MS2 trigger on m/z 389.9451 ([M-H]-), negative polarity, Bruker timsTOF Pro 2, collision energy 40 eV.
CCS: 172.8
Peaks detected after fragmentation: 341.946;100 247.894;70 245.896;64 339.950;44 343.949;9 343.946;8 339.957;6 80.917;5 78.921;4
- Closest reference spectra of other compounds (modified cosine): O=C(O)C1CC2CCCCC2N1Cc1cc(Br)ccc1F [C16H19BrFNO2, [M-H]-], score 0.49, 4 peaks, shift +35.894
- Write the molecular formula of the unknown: C13H9BrClF2N3O2
- Annotate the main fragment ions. 339.957 C12H5BrF2N3O2-, 339.950 C12H8BrClN3O2-, 245.896 C7H2BrClNO2-
- Which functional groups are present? amide, benzene ring, aryl chloride, aryl bromide
- SMILES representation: Cc1cnc(C(=O)Nc2cc(Cl)cc(Br)c2OC(F)F)cn1
- Title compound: N-[3-bromo-5-chloro-2-(difluoromethoxy)phenyl]-5-methylpyrazine-2-carboxamide
